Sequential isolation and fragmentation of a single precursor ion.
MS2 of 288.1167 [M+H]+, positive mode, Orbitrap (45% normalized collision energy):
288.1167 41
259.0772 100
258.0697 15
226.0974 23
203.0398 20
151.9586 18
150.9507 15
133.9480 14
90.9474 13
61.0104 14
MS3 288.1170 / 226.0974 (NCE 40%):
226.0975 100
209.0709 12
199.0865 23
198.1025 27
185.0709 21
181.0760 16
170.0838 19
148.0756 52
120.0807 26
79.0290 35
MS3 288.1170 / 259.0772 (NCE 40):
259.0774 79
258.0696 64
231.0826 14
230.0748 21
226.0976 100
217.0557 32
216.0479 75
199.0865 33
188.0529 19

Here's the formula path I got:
C15H18N3OS+, minus C2H5 gives C13H13N3OS+
Elemental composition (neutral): C15H17N3OS. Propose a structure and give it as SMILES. CCNc1nc(-c2ccc3c(c2)CC(=O)N3C)c(C)s1.
